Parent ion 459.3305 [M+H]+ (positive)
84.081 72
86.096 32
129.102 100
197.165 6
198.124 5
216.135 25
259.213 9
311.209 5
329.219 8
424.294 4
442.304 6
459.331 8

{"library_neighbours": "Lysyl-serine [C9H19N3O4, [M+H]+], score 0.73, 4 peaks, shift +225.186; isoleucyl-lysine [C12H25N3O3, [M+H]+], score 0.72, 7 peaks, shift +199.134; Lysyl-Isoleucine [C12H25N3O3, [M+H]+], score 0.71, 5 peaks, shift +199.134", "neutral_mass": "458.3217", "formula": "C21H42N6O5", "fragments": "129.102 C6H13N2O+, 86.096 C5H12N+, 84.081 C5H10N+", "groups": "amide, alcohol, primary amine", "smiles": "NC(CC(C)C)C(=O)NC(CO)C(=O)NC(CCCCN)C(=O)NC(CC(C)C)C(N)=O", "name": "LSKL, Inhibitor of Thrombospondin (TSP-1)", "instrument": "Orbitrap ID-X", "collision_energy": "stepped or merged NCE 20/30/60"}
